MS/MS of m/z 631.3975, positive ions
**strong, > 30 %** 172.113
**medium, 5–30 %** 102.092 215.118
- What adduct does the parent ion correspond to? [2M+H]+
- Empirical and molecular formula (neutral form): C18H25N3O2
- Please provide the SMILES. Cc1ccc2c(CCNC(=O)NC3CCOCC3)cn(C)c2c1
- Exam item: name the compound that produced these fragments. 3-[2-(1,6-dimethyl-1H-indol-3-yl)ethyl]-1-(oxan-4-yl)urea
- Instrument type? Bruker timsTOF Pro 2
- Energy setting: 60 eV
- Collision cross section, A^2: 254.6
